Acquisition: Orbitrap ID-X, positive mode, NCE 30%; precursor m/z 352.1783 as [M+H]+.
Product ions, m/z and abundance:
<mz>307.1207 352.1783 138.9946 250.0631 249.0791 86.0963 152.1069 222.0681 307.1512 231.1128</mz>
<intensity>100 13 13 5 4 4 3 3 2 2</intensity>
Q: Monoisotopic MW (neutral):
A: 351.1714
Q: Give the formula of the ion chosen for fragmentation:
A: C18H27ClN3O2+
Q: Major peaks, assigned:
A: 307.1207 C16H20ClN2O2+; 250.0631 C13H13ClNO2+; 138.9946 C7H4ClO+
Q: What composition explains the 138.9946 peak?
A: C7H4ClO+
Q: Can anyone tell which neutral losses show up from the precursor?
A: C2H7N (dimethylamine or ethylamine) to 307.1207
Q: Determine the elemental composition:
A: C18H26ClN3O2
Q: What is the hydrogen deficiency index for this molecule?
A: 7
Q: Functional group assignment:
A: amide, tertiary amine, benzene ring, piperidine, aryl chloride
Q: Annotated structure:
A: C1CN(C(=O)c2ccccc2Cl)CCC1C(=O)NCCCN(C)C
